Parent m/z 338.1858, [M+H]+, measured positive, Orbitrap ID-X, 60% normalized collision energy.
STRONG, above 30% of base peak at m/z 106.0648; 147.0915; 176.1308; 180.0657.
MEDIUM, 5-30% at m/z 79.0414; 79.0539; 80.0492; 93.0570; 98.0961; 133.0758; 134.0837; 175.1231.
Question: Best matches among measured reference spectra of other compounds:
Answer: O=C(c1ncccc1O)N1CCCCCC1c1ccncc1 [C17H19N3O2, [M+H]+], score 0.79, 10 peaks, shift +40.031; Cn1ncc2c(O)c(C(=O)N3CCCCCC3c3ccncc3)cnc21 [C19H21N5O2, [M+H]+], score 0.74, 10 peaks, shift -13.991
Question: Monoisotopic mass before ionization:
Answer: 337.1790
Question: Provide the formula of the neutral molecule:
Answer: C20H23N3O2
Question: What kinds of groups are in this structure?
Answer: amide, pyridine
Question: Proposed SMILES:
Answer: O=C(c1ccc(C2CC2)[nH]c1=O)N1CCCCCC1c1ccncc1
